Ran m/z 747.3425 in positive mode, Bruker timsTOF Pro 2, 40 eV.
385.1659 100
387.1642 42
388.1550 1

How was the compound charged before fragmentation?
[2M+Na]+
State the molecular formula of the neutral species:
C20H27ClN2O2
Molecular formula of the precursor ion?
C40H54Cl2N4NaO4+
